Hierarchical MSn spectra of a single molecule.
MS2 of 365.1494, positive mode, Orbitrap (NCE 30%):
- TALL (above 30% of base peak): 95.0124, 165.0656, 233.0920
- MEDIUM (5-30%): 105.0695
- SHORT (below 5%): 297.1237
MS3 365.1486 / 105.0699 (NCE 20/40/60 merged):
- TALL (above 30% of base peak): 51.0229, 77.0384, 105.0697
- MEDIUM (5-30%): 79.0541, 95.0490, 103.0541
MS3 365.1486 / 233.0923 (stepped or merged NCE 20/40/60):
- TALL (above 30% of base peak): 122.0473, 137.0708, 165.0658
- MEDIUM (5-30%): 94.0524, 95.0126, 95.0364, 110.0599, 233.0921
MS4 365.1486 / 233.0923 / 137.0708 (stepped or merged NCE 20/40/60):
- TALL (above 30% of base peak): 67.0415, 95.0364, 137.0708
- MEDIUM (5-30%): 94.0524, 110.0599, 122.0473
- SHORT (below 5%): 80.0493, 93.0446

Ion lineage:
C21H21N2O4+, minus C13H12N2O4 gives C8H9+
C21H21N2O4+, minus C9H8O gives C12H13N2O3+, minus C5H4O2 gives C7H9N2O+
adduct	[M+H]+
formula	C21H20N2O4
smiles	COc1ccc(NC(=O)CCc2ccccc2)cc1NC(=O)c1ccco1
